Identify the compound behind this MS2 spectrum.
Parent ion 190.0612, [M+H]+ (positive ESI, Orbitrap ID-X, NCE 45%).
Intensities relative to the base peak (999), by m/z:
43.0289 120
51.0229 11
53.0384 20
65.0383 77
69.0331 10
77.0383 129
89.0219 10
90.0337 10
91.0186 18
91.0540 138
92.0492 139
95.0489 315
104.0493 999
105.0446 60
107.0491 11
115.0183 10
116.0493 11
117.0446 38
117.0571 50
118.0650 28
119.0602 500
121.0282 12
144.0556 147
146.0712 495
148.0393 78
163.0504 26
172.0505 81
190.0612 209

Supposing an [M+H]+ ion, M works out to 190.0612 - 1.0073 = 189.0539 Da.
A 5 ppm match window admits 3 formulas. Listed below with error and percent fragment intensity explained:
C9H7N3O2 +0.5 ppm, 99%
C6H11ClF3N +3.8 ppm, 1%
C4H10F3N3S -4.4 ppm, 13%
Alternative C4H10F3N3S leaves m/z 146.0712 unexplained; C9H7N3O2 annotates it as C8H8N3+.
Fragment-based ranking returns C9H7N3O2; error = +0.5 ppm, RDBE = 8.
Fragment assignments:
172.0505 C9H6N3O+, loss of water (H2O)
146.0712 C8H8N3+, loss of carbon dioxide (CO2)
144.0556 C8H6N3+, loss of formic acid (or H2O + CO) (CH2O2)
95.0489 C6H7O+, loss of C3HN3O
77.0383 C6H5+, loss of C3H3N3O2; phenyl
Candidate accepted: O=C(O)c1ccc(-c2ncn[nH]2)cc1, C9H7N3O2.
